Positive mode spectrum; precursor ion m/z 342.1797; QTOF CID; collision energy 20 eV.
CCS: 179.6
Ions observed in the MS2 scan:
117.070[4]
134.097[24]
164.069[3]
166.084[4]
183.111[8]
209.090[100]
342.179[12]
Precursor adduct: [M+H]+
Calculate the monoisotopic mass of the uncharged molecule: 341.1715
Write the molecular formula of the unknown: C17H22F3N3O
Label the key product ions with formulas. 209.090 C8H12F3N2O+; 183.111 C7H14F3N2+; 166.084 C7H11F3N+; 134.097 C9H12N+; 117.070 C9H9+
Equivalents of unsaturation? 7
Top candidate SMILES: O=C(NCC1CCN(CC(F)(F)F)C1)NC1Cc2ccccc2C1
